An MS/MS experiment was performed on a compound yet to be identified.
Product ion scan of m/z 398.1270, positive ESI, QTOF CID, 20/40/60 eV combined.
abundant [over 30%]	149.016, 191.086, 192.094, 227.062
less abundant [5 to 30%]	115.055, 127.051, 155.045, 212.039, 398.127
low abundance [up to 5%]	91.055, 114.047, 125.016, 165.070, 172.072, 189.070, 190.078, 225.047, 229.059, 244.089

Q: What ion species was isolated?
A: [M+H]+
Q: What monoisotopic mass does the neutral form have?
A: 397.1193
Q: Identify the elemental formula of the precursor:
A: C21H21ClN3O3+
Q: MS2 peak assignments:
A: 227.062 C15H12Cl+; 212.039 C14H9Cl+; 192.094 C15H12+; 191.086 C15H11+; 155.045 C6H7N2O3+; 149.016 C9H6Cl+; 127.051 C5H7N2O2+; 115.055 C9H7+
Q: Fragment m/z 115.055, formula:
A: C9H7+
Q: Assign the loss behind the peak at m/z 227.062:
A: C6H9N3O3
Q: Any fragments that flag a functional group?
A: 125.016 = chlorobenzyl; 91.055 = benzyl/tropylium
Q: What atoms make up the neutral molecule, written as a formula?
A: C21H20ClN3O3
Q: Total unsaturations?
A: 13
Q: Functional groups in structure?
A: amide; imide; urea; benzene ring; aryl chloride
Q: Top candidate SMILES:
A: CN1C(=O)CN(CC(=O)N2Cc3cc(Cl)ccc3CC2c2ccccc2)C1=O
